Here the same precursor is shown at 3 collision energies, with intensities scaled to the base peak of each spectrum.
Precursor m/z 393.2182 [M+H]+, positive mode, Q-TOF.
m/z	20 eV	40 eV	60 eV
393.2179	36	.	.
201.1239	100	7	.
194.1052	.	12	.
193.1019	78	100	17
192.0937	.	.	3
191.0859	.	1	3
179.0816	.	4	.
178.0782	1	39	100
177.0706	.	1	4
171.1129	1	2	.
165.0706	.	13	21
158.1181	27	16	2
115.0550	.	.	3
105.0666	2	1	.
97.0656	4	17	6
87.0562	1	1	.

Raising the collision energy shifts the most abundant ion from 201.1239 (C9H17N2O3+) to 178.0782 (C14H10+).
FRAGMENTS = 201.1239 C9H17N2O3+, 193.1019 C15H13+, 178.0782 C14H10+, 165.0706 C13H9+, 158.1181 C8H16NO2+, 97.0656 C6H9O+
FORMULA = C24H28N2O3
SMILES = O=C(NC1CCc2ccc(-c3ccccc3)cc21)N1CCOC2(CCOCC2)C1
